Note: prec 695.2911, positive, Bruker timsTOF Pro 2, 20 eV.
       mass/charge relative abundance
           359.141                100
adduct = [2M+Na]+
neutral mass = 336.1508
formula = C17H24N2O3S
